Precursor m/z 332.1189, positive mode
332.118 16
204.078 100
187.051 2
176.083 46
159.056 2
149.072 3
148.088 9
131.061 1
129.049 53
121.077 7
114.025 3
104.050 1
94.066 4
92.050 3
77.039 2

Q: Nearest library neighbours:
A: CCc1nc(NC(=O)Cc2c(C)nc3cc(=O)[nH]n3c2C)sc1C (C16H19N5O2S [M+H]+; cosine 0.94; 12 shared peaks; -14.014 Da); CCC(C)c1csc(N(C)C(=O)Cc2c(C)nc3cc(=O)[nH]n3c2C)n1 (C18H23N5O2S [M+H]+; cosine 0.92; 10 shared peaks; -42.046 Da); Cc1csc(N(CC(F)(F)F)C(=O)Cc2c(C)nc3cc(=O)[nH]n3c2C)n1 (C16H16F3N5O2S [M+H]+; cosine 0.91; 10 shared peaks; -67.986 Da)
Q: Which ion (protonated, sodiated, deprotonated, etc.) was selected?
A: [M+H]+
Q: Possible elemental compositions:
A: C22H18ClN (-3.5 ppm), C15H17N5O2S (+4.0 ppm), C10H18ClN9S (+6.6 ppm); 59 CHNOPSFCl formulas within 10 ppm
Q: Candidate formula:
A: C15H17N5O2S
Q: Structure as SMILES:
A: c1(CC(=O)Nc2nc(CC)cs2)c(C)nc2cc(=O)[nH]n2c1C
Q: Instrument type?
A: Bruker timsTOF Pro 2
Q: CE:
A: stepped 20/40/60 eV
